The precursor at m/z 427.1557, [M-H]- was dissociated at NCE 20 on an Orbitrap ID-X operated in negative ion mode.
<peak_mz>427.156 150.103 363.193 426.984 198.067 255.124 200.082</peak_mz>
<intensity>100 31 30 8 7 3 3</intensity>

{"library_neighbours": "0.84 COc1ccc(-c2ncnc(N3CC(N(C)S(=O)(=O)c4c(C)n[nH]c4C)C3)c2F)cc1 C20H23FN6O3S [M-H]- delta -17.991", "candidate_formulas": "C20H24N6O3S (-0.2 ppm), C17H31ClF2N4S2 (-4.0 ppm), C11H23F2N10O4P (+4.8 ppm); 94 CHNOPSFCl formulas within 5 ppm", "formula": "C20H24N6O3S", "smiles": "COc1ccccc1-c1ccc(N2CC(N(C)S(=O)(=O)c3c(C)n[nH]c3C)C2)nn1"}
